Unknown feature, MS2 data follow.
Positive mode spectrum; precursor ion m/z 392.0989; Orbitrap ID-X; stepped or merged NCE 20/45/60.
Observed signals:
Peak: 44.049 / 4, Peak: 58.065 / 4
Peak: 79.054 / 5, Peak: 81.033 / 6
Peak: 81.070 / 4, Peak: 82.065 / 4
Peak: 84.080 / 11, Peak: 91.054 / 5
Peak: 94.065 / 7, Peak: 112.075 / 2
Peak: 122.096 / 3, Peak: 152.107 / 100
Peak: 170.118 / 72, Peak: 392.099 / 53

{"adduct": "[M]+", "formula": "C19H22NO4S2+", "smiles": "O1C2C1C1CC(OC(=O)C(O)(c3cccs3)c3cccs3)CC2[N+]1(C)C", "name": "Tiotropium"}
